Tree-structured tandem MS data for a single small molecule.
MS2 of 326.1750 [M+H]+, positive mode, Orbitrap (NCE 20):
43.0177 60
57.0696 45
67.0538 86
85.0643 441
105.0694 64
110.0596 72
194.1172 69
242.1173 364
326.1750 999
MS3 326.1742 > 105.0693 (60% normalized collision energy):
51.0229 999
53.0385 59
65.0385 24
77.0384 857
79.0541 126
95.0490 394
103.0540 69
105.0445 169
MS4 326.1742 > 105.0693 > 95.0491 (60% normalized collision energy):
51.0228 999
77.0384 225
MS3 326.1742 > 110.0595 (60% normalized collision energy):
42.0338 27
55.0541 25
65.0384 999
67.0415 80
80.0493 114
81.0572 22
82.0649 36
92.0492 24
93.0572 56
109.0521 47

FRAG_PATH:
C20H24NO3+ -(C12H15NO3)-> C8H9+
C20H24NO3+ -(C14H16O2)-> C6H8NO+
{"formula": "C20H23NO3", "smiles": "c1(CCC(=O)Nc2ccc(OCC3CCCO3)cc2)ccccc1"}
